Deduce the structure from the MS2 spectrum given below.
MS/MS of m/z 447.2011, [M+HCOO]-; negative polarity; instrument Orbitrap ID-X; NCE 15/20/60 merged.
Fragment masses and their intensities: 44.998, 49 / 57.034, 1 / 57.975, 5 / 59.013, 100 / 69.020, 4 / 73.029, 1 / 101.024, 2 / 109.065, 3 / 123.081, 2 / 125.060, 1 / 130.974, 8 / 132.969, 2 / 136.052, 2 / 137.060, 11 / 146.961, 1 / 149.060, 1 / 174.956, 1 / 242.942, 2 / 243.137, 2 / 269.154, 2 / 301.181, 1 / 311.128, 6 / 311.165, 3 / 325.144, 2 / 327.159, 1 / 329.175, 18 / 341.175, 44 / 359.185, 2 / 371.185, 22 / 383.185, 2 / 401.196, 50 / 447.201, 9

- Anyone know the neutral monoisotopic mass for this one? 402.2042
- m/z 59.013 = C2H3O2-
- Top-ranked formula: C23H30O6
- Identified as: Cortisone acetate
- Resolved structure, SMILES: CC(=O)OCC(=O)C1(O)CCC2C3CCC4=CC(=O)CCC4(C)C3C(=O)CC21C
